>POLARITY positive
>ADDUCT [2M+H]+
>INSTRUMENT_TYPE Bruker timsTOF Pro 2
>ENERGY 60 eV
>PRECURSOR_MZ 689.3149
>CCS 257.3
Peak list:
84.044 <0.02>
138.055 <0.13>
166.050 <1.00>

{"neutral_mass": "344.1536", "formula": "C19H21FN2O3", "smiles": "Cc1cc(O)cc(=O)n1CC(=O)NCC1(Cc2ccc(F)cc2)CC1"}
